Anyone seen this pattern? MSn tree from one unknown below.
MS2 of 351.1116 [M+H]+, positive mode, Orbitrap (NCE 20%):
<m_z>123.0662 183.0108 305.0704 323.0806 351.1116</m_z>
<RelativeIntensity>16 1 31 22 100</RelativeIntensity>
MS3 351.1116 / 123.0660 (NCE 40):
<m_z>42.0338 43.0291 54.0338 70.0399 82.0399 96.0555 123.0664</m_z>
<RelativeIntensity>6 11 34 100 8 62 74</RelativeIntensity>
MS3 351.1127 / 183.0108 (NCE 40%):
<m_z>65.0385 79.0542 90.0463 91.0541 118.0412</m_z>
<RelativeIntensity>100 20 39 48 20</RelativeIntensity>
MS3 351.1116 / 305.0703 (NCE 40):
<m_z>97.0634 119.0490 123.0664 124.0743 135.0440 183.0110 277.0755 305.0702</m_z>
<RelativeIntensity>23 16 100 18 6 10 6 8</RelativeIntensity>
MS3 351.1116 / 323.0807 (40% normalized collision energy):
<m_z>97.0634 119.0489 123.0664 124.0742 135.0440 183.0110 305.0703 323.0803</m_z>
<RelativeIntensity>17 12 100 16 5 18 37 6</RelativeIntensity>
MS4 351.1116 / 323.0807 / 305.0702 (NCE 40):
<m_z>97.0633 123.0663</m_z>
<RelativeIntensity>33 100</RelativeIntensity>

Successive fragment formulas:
C15H19N4O4S+, minus C10H12O4S gives C5H7N4+
C15H19N4O4S+, minus C7H12N4O gives C8H7O3S+
C15H19N4O4S+, minus C2H6O gives C13H13N4O3S+
C15H19N4O4S+, minus C2H4 gives C13H15N4O4S+, minus H2O gives C13H13N4O3S+
What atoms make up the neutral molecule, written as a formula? C15H18N4O4S. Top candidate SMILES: c1(C(=O)OCC)cc(S(=O)(=O)N2CCn3cnnc3C2)ccc1C.
